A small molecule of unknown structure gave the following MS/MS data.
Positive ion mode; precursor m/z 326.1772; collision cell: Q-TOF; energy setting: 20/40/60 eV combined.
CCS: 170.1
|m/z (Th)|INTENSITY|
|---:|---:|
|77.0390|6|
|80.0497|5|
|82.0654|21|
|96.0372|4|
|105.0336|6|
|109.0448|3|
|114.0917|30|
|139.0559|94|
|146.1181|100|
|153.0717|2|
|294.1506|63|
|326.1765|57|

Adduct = [M+H]+
Formula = C17H24FNO4
Name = 3-(3-fluoro-4-methoxyphenyl)-1-[(2S,4R)-4-methoxy-2-(methoxymethyl)pyrrolidin-1-yl]propan-1-one
Smiles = COCC1CC(OC)CN1C(=O)CCc1ccc(OC)c(F)c1
